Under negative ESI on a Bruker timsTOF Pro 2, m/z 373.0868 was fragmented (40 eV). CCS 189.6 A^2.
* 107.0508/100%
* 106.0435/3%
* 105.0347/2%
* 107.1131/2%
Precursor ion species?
[M-H]-
So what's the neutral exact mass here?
374.0936
Molecular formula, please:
C18H18N2O5S
Give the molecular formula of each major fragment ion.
107.0508 C7H7O-, 106.0435 C7H6O-
Propose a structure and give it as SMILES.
c1cc(S(=O)(=O)NCCOc2ccc(C)cc2)cc2c1C(=O)N(C)C2=O
What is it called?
2-methyl-N-[2-(4-methylphenoxy)ethyl]-1,3-dioxo-2,3-dihydro-1H-isoindole-5-sulfonamide
